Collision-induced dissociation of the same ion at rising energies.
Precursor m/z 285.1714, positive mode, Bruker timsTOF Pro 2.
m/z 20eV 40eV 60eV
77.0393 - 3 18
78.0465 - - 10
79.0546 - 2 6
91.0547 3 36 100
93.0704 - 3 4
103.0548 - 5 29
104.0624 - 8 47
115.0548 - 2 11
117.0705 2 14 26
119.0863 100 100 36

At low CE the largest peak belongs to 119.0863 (C9H11+); by high CE, 91.0547 (C7H7+) is largest.
adduct	[M+H]+
fragments	119.0863 C9H11+, 117.0705 C9H9+, 115.0548 C9H7+, 104.0624 C8H8+, 103.0548 C8H7+, 91.0547 C7H7+, 78.0465 C6H6+, 77.0393 C6H5+
formula	C16H20N4O
smiles	CCc1ccc(CN(C(=O)c2n[nH]nc2C)C2CC2)cc1
